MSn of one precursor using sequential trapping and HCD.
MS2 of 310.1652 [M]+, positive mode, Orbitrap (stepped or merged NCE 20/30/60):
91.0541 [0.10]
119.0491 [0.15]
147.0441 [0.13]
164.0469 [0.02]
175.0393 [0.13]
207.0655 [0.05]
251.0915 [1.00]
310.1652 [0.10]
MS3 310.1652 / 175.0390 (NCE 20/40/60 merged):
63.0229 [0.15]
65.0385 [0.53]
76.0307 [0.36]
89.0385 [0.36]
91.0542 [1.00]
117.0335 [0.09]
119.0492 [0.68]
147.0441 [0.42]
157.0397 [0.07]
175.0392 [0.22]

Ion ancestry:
C16H24NO5+, minus C6H17NO2 gives C10H7O3+
Write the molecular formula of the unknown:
C16H24NO5+
Q: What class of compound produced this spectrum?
Hydroxycinnamic acids and derivatives
SMILES:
COc1cc(C=CC(=O)OCC[N+](C)(C)C)cc(OC)c1O
Best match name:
sinapine iodide
Which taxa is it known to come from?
Arabidopsis thaliana, Brassica napus and 6 more
